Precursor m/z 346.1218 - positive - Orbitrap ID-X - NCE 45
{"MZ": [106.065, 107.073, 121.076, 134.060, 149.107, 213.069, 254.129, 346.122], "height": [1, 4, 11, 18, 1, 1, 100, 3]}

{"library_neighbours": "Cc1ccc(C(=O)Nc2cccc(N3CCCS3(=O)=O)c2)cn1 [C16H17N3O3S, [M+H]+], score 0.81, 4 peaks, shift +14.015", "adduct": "[M+H]+", "candidate_formulas": "C15H21F2N3S2 (+0.1 ppm), C17H19N3O3S (-0.5 ppm), C10H13F6N7 (+2.5 ppm); 35 CHNOPSFCl formulas within 5 ppm", "formula": "C17H19N3O3S", "fragments": "254.129 C15H16N3O+; 134.060 C8H8NO+; 121.076 C7H9N2+; 107.073 C7H9N+", "smiles": "Cc1ccc(CC(=O)Nc2cccc(N3CCCS3(=O)=O)c2)cn1"}
